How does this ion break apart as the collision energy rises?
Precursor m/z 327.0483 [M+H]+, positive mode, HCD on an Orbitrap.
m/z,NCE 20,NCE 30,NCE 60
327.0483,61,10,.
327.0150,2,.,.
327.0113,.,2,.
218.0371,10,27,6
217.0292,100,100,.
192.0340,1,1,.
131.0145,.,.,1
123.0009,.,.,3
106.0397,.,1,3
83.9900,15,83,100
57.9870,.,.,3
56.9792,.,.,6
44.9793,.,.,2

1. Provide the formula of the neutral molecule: C14H10N6S2
2. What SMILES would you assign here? c1ccc(SCc2nnc3sc(-c4cnccn4)nn23)cc1
3. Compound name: 3-(phenylsulfanylmethyl)-6-pyrazin-2-yl-[1,2,4]triazolo[3,4-b][1,3,4]thiadiazole
